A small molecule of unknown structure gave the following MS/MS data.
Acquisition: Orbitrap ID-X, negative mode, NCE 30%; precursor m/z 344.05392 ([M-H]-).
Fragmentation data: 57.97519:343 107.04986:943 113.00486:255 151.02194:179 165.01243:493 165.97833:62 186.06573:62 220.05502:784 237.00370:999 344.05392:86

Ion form [M-H]-; neutral M computed as 344.05392 + 1.0073 = 345.0612.
53 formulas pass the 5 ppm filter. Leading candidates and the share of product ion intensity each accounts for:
C13H16FN3O3S2 -1.5 ppm, 100%
C10H14F3N3O5S +1.7 ppm, 98%
C16H15N3O2S2 +1.8 ppm, 100%
C11H10F3N7OS -2.2 ppm, 98%
Equal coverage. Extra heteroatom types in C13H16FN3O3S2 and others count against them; C16H15N3O2S2 stands (+1.8 ppm, RDBE 11).
Interpretation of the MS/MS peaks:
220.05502 C10H10N3OS-, loss of C6H4OS
113.00486 C3H3N3S-, loss of C13H11O2S
107.04986 C7H7O-, loss of C9H7N3OS2
Fragment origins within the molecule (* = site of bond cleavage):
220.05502 *Nc1nnc(COc2ccc(C)cc2)s1
113.00486 *Cc1nnc(N*)s1
107.04986 *Oc1ccc(C)cc1
The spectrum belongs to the C16H15N3O2S2 compound Cc1ccc(OCc2nnc(NC(=O)Cc3cccs3)s2)cc1.
